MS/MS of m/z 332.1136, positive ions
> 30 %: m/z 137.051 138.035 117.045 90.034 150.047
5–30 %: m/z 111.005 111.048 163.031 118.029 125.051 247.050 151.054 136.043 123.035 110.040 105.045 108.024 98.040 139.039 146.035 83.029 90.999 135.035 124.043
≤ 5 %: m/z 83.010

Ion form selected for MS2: [M+H]+. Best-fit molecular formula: C13H13F4N5O. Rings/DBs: 8. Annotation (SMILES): CC(C)n1nnnc1-c1ccc(NC(=O)CC(F)(F)F)cc1F. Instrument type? Bruker timsTOF Pro 2. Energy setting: 60 eV. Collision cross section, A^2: 173.6.
